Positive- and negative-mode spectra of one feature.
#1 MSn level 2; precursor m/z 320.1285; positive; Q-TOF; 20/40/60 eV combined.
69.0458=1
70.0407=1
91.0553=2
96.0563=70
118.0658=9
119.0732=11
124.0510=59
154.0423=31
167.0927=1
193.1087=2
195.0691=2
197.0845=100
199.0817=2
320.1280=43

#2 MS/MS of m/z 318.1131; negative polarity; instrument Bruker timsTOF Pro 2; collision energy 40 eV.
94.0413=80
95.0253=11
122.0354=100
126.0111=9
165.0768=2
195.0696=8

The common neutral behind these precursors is 319.1212 from 320.1285 as [M+H]+, 319.1204 from 318.1131 as [M-H]-.
Formula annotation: C15H18ClN5O. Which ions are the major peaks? from the [M-H]- precursor, 195.0696 C10H12ClN2-; 126.0111 C6H5ClN-; 122.0354 C5H4N3O-; 94.0413 C4H4N3-. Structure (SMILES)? O=C(CCc1nnc[nH]1)N1CCN(c2ccccc2Cl)CC1.
